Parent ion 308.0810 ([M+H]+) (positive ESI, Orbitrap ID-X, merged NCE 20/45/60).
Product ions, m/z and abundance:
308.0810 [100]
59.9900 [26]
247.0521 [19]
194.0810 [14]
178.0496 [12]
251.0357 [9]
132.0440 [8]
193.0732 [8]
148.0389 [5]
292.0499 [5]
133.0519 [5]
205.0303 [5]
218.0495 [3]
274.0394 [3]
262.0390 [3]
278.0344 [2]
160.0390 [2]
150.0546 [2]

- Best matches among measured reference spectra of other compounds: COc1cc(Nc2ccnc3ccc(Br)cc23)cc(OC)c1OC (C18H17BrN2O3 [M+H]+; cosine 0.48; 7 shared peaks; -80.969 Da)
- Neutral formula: C12H13N5O3S
- Annotate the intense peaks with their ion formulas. 292.0499 C11H10N5O3S+, 274.0394 C11H8N5O2S+, 262.0390 C10H8N5O2S+, 218.0495 C9H8N5S+
- What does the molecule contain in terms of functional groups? methoxy; benzene ring
- Please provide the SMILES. COc1cc(-c2nnc3sc(N)nn23)cc(OC)c1OC
